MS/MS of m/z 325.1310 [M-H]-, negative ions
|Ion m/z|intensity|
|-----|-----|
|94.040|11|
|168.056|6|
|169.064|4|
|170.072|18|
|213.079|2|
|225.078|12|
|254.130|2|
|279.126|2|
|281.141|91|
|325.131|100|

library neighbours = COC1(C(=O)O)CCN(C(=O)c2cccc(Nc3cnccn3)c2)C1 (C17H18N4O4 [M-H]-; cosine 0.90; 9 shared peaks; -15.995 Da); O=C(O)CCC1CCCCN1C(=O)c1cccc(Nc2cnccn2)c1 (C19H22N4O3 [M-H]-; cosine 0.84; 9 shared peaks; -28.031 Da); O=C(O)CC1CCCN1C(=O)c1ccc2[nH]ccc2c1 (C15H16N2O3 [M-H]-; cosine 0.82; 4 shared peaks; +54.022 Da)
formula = C17H18N4O3
neutral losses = CO2 (carbon dioxide) to 281.141
smiles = O=C(O)C1CCCN(C(=O)c2cccc(Nc3cnccn3)c2)C1
instrument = Bruker timsTOF Pro 2
collision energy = 20/40/60 eV combined
ccs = 186.3
